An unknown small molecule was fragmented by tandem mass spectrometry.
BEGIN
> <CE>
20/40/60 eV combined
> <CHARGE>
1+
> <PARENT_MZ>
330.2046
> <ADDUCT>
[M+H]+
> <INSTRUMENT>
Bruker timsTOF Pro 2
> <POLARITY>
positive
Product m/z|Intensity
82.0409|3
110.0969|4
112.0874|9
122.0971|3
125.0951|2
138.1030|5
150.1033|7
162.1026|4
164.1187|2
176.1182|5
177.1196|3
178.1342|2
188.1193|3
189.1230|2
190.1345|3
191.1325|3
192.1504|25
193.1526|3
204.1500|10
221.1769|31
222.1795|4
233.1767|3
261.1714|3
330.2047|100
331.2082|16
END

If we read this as [M+H]+, the neutral should be 330.2046 - 1.0073 = 329.1973 Da.
Entry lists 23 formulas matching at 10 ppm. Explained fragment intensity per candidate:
C13H24FN7O2 -0.7 ppm, 82%
C14H28N5O2P -2.2 ppm, 80%
C16H23N7O +2.8 ppm, 80%
Parsimony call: C16H23N7O (+2.8 ppm, RDBE 9) beats C13H24FN7O2, which covers the fragments equally but needs more heteroatom kinds.
MS2 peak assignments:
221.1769 C12H21N4+, loss of C4H3N3O
204.1500 C12H18N3+, loss of C4H6N4O
192.1504 C11H18N3+, loss of C5H6N4O
176.1182 C10H14N3+, loss of C6H10N4O
162.1026 C9H12N3+, loss of C7H12N4O
150.1033 C8H12N3+, loss of C8H12N4O
138.1030 C7H12N3+, loss of C9H12N4O
112.0874 C5H10N3+, loss of C11H14N4O
110.0969 C7H12N+, loss of C9H12N6O
Matched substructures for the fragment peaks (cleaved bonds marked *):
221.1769 *N1CC(c2nc(C(C)C)n[nH]2)C(C2CC2)C1
204.1500 *CC(c1nc(C(C)C)n[nH]1)C(C*)C1CC1
176.1182 *C(c1nc(C(C)C)n[nH]1)C(*)C1CC1
138.1030 *CC(*)c1nc(C(C)C)n[nH]1
Formula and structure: C16H23N7O; C(=O)(Cn1nccn1)N1CC(c2nc(C(C)C)n[nH]2)C(C2CC2)C1
